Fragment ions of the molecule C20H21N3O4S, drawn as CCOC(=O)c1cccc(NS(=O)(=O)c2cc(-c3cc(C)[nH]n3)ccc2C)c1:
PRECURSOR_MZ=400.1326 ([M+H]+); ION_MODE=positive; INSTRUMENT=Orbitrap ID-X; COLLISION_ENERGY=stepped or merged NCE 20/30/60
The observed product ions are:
91.0416 ... 8 C6H5N+
119.0367 ... 18 C7H5NO+
120.0444 ... 6 C7H6NO+
130.0653 ... 5 C9H8N+
144.0810 ... 3
171.0920 ... 24 C11H11N2+
172.0999 ... 23 C11H12N2+
180.0813 ... 6
181.0891 ... 4
194.0968 ... 4
200.1311 ... 3
204.0818 ... 6
206.0844 ... 10
218.0971 ... 9
219.1047 ... 13
220.1002 ... 4
247.1110 ... 17
262.1341 ... 10
354.0909 ... 100 C18H16N3O3S+
400.1332 ... 35 C20H22N3O4S+
